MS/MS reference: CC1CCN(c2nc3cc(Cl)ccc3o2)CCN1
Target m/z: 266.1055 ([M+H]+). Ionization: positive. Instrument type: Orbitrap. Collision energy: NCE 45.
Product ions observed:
44.0494 130 C2H6N+
55.0541 194 C4H7+
56.0494 956 C3H6N+
70.0649 327 C4H8N+
72.0806 279 C4H10N+
96.0806 112 C6H10N+
98.0962 87 C6H12N+
113.1072 79 C6H13N2+
154.0052 120 C7H5ClNO+
169.0162 999 C7H6ClN2O+
181.0162 542 C8H6ClN2O+
188.0820 47 C10H10N3O+
189.0894 89 C10H11N3O+
195.0318 920 C9H8ClN2O+
212.0585 52 C9H11ClN3O+
223.0633 225 C11H12ClN2O+
224.0585 398 C10H11ClN3O+
238.0741 74 C11H13ClN3O+
249.0790 71 C13H14ClN2O+
266.1053 194 C13H17ClN3O+
